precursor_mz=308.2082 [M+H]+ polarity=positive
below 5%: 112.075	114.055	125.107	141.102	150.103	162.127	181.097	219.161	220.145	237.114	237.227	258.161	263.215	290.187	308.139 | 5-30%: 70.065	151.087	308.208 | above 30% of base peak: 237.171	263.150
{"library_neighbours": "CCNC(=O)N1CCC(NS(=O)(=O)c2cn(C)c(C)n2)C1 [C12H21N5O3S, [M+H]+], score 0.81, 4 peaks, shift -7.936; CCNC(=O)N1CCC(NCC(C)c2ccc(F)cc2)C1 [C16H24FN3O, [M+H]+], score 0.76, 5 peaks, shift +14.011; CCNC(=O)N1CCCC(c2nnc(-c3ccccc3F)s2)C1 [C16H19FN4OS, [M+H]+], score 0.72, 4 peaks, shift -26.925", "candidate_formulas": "C15H25N5O2 (+0.3 ppm), C15H33NOS2 (+1.8 ppm), C10H26ClN9 (+3.1 ppm), C12H26FN5O3 (-3.4 ppm), C14H29NO6 (+4.7 ppm)", "formula": "C15H25N5O2", "neutral_losses": "C2H7N (dimethylamine or ethylamine) to 263.150", "smiles": "CCNC(=O)N1CCC(NC(=O)c2cc(C(C)C)nn2C)C1", "instrument": "Orbitrap ID-X", "collision_energy": "NCE 20%"}
